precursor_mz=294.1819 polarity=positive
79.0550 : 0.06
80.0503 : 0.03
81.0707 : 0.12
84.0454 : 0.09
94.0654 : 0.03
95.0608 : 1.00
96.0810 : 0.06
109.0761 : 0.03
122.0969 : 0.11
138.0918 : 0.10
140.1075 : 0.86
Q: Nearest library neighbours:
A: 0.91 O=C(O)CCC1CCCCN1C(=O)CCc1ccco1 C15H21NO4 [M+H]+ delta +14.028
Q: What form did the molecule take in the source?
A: [M+H]+
Q: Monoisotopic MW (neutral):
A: 293.1739
Q: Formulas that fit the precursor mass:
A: C15H23N3O3 (+2.3 ppm), C14H28ClNO3 (-3.9 ppm), C10H24ClN7O (+5.2 ppm); 13 CHNOPSFCl formulas within 10 ppm
Q: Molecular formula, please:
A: C15H23N3O3
Q: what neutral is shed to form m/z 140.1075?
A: C7H10N2O2
Q: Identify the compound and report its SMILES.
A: Cn1cc(CCC(=O)N2CCCCC2CCC(=O)O)cn1
Q: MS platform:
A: Bruker timsTOF Pro 2
Q: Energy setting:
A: 60 eV
Q: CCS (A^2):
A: 166.0
